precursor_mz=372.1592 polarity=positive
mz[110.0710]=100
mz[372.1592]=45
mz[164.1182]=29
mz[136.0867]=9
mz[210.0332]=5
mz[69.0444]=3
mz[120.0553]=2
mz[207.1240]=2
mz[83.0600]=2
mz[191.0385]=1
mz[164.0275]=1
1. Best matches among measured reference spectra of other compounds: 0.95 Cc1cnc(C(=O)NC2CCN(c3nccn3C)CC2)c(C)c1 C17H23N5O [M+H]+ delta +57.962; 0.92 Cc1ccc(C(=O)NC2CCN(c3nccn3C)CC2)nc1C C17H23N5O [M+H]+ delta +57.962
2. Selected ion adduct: [M+H]+
3. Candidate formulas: C16H25N3O5S (+1.2 ppm), C19H22ClN5O (+1.7 ppm), C17H21N7OS (-2.4 ppm), C14H27FNO7P (+2.7 ppm), C12H24F2N5O4P (-4.0 ppm); 39 CHNOPSFCl formulas within 5 ppm
4. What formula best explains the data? C17H21N7OS
5. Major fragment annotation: 164.1182 C9H14N3+; 136.0867 C7H10N3+; 110.0710 C5H8N3+
6. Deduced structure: Cn1cc(-c2nc(C(=O)NC3CCN(c4nccn4C)CC3)cs2)cn1
7. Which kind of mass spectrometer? Orbitrap ID-X
8. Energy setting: stepped or merged NCE 20/45/60
